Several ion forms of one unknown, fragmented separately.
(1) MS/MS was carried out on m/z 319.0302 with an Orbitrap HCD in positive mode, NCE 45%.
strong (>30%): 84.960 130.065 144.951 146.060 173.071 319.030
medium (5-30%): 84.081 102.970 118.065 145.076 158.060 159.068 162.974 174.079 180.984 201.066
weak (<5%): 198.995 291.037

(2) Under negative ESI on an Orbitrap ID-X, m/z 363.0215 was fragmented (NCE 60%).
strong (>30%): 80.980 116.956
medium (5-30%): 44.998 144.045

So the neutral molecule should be 318.0229 from 319.0302 as [M+H]+; 318.0233 from 363.0215 as [M+HCOO]-.
What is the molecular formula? C15H11ClN2O2S. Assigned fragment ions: from the [M+H]+ precursor, 174.079 C10H10N2O+; 173.071 C10H9N2O+; 146.060 C9H8NO+; 144.951 C5H2ClOS+; 130.065 C9H8N+. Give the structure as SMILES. O=C(NCc1ccnc(-c2ccco2)c1)c1ccc(Cl)s1.
